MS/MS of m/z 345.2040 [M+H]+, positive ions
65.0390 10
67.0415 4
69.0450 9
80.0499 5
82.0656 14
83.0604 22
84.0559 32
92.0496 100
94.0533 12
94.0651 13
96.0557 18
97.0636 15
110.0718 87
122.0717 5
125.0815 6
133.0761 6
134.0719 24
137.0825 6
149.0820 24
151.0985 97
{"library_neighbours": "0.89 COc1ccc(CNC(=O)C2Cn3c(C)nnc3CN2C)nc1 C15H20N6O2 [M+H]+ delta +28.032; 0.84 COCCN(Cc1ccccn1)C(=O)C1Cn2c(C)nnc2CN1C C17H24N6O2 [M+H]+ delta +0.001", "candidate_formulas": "C17H24N6O2 (+1.9 ppm), C22H26F2O (+4.5 ppm), C11H29ClN6O4 (+8.3 ppm), C17H26F6 (+8.3 ppm), C14H25F5N4 (-9.3 ppm); 39 CHNOPSFCl formulas within 10 ppm", "formula": "C17H24N6O2", "smiles": "COCCN(Cc1cccnc1)C(=O)C1Cn2c(C)nnc2CN1C", "instrument": "Bruker timsTOF Pro 2", "collision_energy": "60 eV", "ccs": "177.1"}
